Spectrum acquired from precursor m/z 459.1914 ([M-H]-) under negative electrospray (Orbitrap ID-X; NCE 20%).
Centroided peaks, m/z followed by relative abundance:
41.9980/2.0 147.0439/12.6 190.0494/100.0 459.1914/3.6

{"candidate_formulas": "C18H33ClF3N4O2P (+1.1 ppm), C27H28N2O5 (-2.5 ppm), C23H29F5N2S (+3.3 ppm), C33H26F2 (-3.4 ppm); 103 CHNOPSFCl formulas within 5 ppm", "formula": "C27H28N2O5", "fragments": "190.0494 C10H8NO3-; 147.0439 C9H7O2-", "smiles": "COc1cc2c(cc1OC)C(c1ccccc1)N(C(=O)NC(Cc1ccccc1)C(=O)O)CC2"}
